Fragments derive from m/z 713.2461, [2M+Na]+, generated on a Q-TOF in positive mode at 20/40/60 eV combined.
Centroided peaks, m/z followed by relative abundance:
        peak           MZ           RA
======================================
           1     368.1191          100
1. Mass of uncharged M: 345.1289
2. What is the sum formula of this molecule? C18H17F2N3O2
